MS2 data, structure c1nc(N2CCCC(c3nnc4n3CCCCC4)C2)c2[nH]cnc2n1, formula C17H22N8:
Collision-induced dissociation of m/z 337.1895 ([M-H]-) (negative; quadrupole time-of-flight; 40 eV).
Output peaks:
(107.037) 5 | (133.039) 5 C5H3N5- | (134.047) 97 C5H4N5- | (146.048) 9 C6H4N5- | (148.063) 3 C6H6N5- | (160.062) 4 C7H6N5- | (173.070) 2 C8H7N5- | (337.191) 100 C17H21N8-
Collision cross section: 182.4
